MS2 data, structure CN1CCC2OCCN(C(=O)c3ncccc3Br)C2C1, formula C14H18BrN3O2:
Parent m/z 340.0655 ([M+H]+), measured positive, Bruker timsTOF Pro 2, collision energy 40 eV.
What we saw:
182.956 100
96.081 81
226.982 73
155.945 51
183.940 46
156.126 27
125.108 12
94.066 10
340.066 10
98.097 8
81.058 8
114.092 7
111.092 6
126.092 5
80.050 5
154.111 4
256.994 4
79.055 3
84.081 3
227.966 3
